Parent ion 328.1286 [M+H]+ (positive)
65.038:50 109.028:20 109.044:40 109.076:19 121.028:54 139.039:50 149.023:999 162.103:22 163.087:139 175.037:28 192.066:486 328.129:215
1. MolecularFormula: C17H17N3O4
2. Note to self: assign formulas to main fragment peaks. 192.066 C10H10NO3+, 163.087 C9H11N2O+, 149.023 C8H5O3+, 121.028 C7H5O2+, 65.038 C5H5+
3. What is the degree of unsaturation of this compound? 11
4. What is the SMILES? O=C(NCCn1nc(C2CC2)ccc1=O)c1ccc2c(c1)OCO2
5. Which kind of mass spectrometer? Orbitrap ID-X
6. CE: stepped or merged NCE 20/30/60
